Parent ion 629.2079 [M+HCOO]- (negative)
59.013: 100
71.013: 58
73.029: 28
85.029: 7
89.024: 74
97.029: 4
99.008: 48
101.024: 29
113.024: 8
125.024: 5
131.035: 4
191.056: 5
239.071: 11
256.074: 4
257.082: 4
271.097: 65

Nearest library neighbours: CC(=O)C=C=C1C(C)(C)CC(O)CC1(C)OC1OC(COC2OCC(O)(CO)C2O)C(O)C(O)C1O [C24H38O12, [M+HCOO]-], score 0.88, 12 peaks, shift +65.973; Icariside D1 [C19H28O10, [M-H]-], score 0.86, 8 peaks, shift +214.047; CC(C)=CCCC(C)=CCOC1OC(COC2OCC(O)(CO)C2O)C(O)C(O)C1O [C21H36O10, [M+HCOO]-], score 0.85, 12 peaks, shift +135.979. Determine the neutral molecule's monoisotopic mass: 584.2105. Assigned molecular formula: C27H36O14. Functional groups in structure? alcohol, methoxy, glycoside, benzene ring. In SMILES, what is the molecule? COc1c2c(cc3oc(C)cc(=O)c13)OC(C(C)(C)OC1OC(COC3OCC(O)(CO)C3O)C(O)C(O)C1O)C2. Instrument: Orbitrap ID-X. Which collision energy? NCE 60.
